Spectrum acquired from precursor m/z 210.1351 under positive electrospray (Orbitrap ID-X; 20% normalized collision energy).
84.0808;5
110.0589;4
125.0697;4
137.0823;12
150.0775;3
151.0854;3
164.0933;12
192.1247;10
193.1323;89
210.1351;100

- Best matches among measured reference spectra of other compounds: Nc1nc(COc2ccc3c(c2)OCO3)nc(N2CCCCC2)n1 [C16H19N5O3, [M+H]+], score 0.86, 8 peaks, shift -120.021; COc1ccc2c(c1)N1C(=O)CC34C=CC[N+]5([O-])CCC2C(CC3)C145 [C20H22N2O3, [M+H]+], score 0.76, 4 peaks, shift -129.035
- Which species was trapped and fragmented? [M+H]+
- Suggest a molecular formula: C9H15N5O
- Label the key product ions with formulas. 193.1323 C9H15N5+; 164.0933 C7H10N5+; 137.0823 C6H9N4+
- Which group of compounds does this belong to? Organonitrogen compounds / Amines
- Identify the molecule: minoxidil
- Proposed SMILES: N=c1nc(N2CCCCC2)cc(N)n1O
